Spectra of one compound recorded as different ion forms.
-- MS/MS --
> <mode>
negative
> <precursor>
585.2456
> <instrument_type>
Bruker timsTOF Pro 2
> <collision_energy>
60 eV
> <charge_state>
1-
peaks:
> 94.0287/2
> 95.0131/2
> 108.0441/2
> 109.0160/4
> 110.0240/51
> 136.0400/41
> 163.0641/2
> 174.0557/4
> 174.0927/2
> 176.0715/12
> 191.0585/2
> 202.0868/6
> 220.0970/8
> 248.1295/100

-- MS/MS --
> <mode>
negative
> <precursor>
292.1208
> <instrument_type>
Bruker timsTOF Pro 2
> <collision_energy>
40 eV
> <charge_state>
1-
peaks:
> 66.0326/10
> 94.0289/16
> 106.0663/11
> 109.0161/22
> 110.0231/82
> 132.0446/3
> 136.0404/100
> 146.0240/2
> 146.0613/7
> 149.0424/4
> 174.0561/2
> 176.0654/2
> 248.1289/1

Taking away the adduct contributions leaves 293.1264 from 585.2456 as [2M-H]-, 293.1281 from 292.1208 as [M-H]-.
1. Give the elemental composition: C15H19NO5
2. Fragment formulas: from the [M-H]- precursor, 146.0613 C9H8NO-, 136.0404 C7H6NO2-, 110.0231 C5H4NO2-, 106.0663 C7H8N-, 94.0289 C5H4NO-
3. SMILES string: CCOC1CC(NC(=O)c2ccc(C(=O)O)o2)C12CCC2
4. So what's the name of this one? 5-({3-ethoxyspiro[3.3]heptan-1-yl}carbamoyl)furan-2-carboxylic acid
